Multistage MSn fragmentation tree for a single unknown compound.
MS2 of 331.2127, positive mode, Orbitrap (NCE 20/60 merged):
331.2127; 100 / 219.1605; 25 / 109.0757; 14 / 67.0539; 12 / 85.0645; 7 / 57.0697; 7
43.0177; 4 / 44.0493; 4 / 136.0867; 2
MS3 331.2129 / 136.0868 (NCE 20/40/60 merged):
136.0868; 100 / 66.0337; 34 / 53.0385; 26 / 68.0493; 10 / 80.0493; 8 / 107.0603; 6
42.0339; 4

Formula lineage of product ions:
C18H27N4O2+, minus C11H17NO2 gives C7H10N3+
adduct: [M+H]+
formula: C18H26N4O2
smiles: Cc1ncnc(N2CC3CN(C(=O)C4CCOCC4)CC3C2)c1C
